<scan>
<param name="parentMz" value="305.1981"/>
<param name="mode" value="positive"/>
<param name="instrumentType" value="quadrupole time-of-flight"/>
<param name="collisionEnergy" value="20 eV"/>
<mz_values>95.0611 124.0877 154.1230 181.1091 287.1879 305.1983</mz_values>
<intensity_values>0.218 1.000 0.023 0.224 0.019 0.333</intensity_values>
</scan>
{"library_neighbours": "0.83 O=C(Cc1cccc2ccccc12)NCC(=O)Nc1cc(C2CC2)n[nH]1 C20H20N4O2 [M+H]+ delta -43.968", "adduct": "[M+H]+", "formula": "C16H24N4O2", "fragments": "181.1091 C8H13N4O+; 124.0877 C6H10N3+; 95.0611 C5H7N2+", "rdbe": "7", "groups": "amide; imidazole", "name": "3-cyclopentyl-N-{2-[3-(1H-imidazol-2-yl)azetidin-1-yl]-2-oxoethyl}propanamide", "smiles": "O=C(CCC1CCCC1)NCC(=O)N1CC(c2ncc[nH]2)C1"}
